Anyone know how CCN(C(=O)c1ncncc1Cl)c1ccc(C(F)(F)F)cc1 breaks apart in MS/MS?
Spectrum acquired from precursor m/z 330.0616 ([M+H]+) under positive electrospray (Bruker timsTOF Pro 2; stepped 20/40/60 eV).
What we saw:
# BIG PEAKS (> 30 %)
85.9800 / 112.9907 [C4H2ClN2+] / 140.9855 [C5H2ClN2O+] / 330.0623 [C14H12ClF3N3O+]
# MID-SIZE PEAKS (5–30 %)
170.0781 [C9H10F2N+] / 174.0531 [C8H7F3N+] / 286.0358 [C12H8ClF3N3+] / 294.0860 [C14H11F3N3O+] / 312.0519 [C14H10ClF3N3+]
# SMALL PEAKS (≤ 5 %)
145.0266 [C7H4F3+] / 188.0687 [C9H9F3N+] / 198.0529 [C10H7F3N+] / 270.0177 / 284.0201 [C12H6ClF3N3+] / 303.0521
CCS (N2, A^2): 167.5
